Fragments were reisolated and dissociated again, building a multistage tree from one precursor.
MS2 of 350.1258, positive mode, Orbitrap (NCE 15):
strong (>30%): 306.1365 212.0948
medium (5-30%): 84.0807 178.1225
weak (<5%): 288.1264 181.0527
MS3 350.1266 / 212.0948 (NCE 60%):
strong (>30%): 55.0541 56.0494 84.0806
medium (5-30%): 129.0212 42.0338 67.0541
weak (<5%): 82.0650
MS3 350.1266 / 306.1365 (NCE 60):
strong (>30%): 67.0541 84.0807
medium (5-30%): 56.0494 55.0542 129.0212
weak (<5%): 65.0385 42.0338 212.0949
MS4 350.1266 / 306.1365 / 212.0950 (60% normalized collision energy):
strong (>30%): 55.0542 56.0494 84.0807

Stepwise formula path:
C17H21ClN3O3+, minus C7H6O3 gives C10H15ClN3+
C17H21ClN3O3+, minus CO2 gives C16H21ClN3O+, minus C6H6O gives C10H15ClN3+
adduct: [M+H]+
formula: C17H20ClN3O3
smiles: O=C(O)C1(C(=O)N2CCC(Nc3ncccc3Cl)CC2)CC=CC1
